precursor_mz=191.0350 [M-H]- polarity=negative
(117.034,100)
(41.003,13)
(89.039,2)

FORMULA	C10H8O4
SMILES	O=C(O)c1oc2ccccc2c1CO
INSTRUMENT	Orbitrap ID-X
COLLISION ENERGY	60% (normalized)
